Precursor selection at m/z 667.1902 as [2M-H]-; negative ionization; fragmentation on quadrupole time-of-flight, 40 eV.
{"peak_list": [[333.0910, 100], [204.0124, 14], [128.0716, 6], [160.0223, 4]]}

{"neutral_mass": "334.0987", "formula": "C16H18N2O4S", "name": "3-methyl-1-[2-(3-oxo-3,4-dihydro-2H-1,4-benzothiazin-2-yl)acetyl]pyrrolidine-3-carboxylic acid", "smiles": "CC1(C(=O)O)CCN(C(=O)CC2Sc3ccccc3NC2=O)C1"}
